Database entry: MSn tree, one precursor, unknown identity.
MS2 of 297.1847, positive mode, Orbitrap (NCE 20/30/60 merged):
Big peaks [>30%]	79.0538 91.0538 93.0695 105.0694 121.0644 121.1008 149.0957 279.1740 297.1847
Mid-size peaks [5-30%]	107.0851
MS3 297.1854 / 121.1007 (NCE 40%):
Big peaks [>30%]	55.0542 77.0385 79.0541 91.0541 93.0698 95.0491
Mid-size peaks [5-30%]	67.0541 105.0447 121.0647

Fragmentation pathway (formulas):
C20H25O2+, minus C11H12O2 gives C9H13+
Ionized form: [M+H]+. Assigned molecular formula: C20H24O2. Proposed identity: Exemestane. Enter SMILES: C=C1CC2C(CCC3(C)C(=O)CCC23)C2(C)C=CC(=O)C=C12.
